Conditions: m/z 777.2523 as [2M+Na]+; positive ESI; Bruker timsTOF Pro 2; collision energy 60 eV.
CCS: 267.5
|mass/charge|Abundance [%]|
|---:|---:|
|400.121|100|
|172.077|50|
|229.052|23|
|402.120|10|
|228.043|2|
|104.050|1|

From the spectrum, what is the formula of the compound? C20H19N5OS. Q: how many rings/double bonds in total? 14. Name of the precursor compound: 4-(4-ethyl-5-{[(5-methyl-2-phenyl-1,3-oxazol-4-yl)methyl]sulfanyl}-4H-1,2,4-triazol-3-yl)pyridine. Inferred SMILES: CCn1c(SCc2nc(-c3ccccc3)oc2C)nnc1-c1ccncc1.
